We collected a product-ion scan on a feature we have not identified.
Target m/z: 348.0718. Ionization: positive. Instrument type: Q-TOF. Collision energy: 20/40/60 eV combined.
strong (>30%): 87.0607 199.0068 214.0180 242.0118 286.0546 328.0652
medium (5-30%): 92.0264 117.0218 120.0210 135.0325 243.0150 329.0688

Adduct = [M+H]+
Neutral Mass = 347.0639
Formula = C14H15F2NO5S
Rdbe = 7
Smiles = CS(=O)(=O)c1cc(NC(=O)CC2CC(F)(F)C2)cc(C(=O)O)c1
